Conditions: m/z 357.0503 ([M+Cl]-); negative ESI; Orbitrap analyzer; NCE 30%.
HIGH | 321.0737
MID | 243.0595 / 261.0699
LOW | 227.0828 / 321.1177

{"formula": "C15H18N2O2S2", "fragments": "321.0737 C15H17N2O2S2-, 261.0699 C13H13N2O2S-, 243.0595 C13H11N2OS-", "neutral_losses": "ClH (hydrogen chloride) to 321.0737", "groups": "amide, alcohol, thioether, benzene ring, indole", "name": "N-[(6-hydroxy-1,4-dithiepan-6-yl)methyl]-1H-indole-2-carboxamide", "smiles": "O=C(NCC1(O)CSCCSC1)c1cc2ccccc2[nH]1"}
